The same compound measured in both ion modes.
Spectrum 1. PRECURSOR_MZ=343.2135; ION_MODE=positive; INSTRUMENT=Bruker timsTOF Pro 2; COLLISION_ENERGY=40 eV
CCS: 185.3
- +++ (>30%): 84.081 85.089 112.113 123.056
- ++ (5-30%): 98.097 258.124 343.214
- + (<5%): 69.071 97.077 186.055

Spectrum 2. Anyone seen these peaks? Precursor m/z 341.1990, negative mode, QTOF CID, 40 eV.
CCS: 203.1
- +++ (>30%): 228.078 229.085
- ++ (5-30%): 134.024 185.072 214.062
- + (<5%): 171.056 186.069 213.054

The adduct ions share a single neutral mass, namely 342.2062 from 343.2135 as [M+H]+, 342.2063 from 341.1990 as [M-H]-.
- Formula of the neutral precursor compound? C19H26N4O2
- Annotate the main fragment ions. from the [M-H]- precursor, 229.085 C12H11N3O2-, 228.078 C12H10N3O2-, 214.062 C11H8N3O2-, 185.072 C11H9N2O-, 134.024 C7H4NO2-
- SMILES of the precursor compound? Cc1c(C(=O)Nc2ccc(OCCN3CCC(C)C3)cc2)cnn1C
